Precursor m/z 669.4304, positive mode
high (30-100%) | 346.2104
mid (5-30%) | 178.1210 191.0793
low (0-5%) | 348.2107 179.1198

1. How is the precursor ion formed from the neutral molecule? [2M+Na]+
2. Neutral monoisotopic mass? 323.2209
3. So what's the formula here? C17H29N3O3
4. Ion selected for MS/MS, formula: C34H58N6NaO6+
5. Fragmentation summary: 346.2104 C17H29N3NaO3+; 191.0793 C8H12N2NaO2+; 178.1210 C9H17NNaO+
6. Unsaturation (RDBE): 5
7. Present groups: amide, alcohol, urea, piperidine
8. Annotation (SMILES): CC(=O)N1CCC(NC(=O)NC2(CO)CC3CCC2CC3)CC1
9. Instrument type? Bruker timsTOF Pro 2
10. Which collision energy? 40 eV
11. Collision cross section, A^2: 252.7
